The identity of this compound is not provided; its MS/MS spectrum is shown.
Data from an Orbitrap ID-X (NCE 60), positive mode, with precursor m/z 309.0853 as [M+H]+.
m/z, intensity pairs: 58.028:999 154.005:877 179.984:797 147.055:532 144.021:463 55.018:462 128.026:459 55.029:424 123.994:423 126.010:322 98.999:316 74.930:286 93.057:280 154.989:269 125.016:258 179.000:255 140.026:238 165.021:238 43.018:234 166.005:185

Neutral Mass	308.0789
Precursor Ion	C12H14ClN6O2+
Fragments	179.984 C8H3ClNO2+, 154.005 C7H5ClNO+, 58.028 C2H4NO+
Formula	C12H13ClN6O2
Rdbe	9
Groups	amide; benzene ring; aryl chloride
Smiles	CNC(=O)c1cc(NC(=O)CCn2cnnn2)ccc1Cl
